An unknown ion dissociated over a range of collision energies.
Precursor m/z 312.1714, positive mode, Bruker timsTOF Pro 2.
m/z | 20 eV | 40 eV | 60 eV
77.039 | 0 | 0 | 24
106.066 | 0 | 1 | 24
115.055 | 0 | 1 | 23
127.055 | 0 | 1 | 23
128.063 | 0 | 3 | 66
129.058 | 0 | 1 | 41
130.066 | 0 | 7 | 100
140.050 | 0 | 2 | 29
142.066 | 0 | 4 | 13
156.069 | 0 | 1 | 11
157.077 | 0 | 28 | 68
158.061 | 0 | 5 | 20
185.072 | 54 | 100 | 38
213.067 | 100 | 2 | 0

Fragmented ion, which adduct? [M+H]+
Fragment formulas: 213.067 C12H9N2O2+; 185.072 C11H9N2O+; 157.077 C10H9N2+; 156.069 C10H8N2+; 106.066 C7H8N+; 77.039 C6H5+
What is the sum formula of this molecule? C18H21N3O2
Deduced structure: O=C(Cn1nc(-c2ccccc2)ccc1=O)NCC1CCCC1
